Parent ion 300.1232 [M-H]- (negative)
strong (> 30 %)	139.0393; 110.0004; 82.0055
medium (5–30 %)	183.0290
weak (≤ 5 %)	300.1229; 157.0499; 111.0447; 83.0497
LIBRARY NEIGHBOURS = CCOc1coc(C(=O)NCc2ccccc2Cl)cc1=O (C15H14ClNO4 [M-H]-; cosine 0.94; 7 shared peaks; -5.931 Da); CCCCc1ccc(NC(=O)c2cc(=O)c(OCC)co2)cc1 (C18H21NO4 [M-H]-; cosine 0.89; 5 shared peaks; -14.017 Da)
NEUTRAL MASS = 301.1314
CANDIDATE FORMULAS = C8H18F3N7S (+2.7 ppm), C17H19NO4 (-3.1 ppm), C11H24ClNO6 (+4.2 ppm); 15 CHNOPSFCl formulas within 5 ppm
FORMULA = C17H19NO4
PRECURSOR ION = C17H18NO4-
SMILES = CCOc1coc(C(=O)NCCCc2ccccc2)cc1=O
INSTRUMENT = Orbitrap ID-X
COLLISION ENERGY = stepped or merged NCE 20/30/60
